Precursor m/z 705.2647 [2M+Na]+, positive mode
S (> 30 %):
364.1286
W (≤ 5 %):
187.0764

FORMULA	C18H19N3O4
SMILES	CC(C)c1ccc2occ(C(=O)N3CCOCC3c3ncon3)c2c1
INSTRUMENT	Bruker timsTOF Pro 2
COLLISION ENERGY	20/40/60 eV combined
CCS	257.4
